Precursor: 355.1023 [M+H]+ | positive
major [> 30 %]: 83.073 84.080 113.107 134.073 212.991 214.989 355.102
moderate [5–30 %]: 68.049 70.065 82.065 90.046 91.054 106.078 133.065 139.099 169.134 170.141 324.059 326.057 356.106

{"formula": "C16H23BrN2O2", "precursor_ion": "C16H24BrN2O2+", "name": "2-(2-bromo-4-methylphenoxy)-1-[4-(methylamino)piperidin-1-yl]propan-1-one", "smiles": "CNC1CCN(C(=O)C(C)Oc2ccc(C)cc2Br)CC1", "instrument": "Bruker timsTOF Pro 2", "collision_energy": "stepped 20/40/60 eV", "ccs": "170.5"}
